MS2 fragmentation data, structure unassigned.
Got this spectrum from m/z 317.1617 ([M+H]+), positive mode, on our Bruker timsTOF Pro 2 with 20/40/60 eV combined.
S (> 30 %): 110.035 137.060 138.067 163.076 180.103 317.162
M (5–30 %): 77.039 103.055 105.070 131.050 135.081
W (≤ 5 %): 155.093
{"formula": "C16H20N4O3", "smiles": "CCn1cc(NC(=O)NC2COc3c(cccc3OC)C2)cn1"}
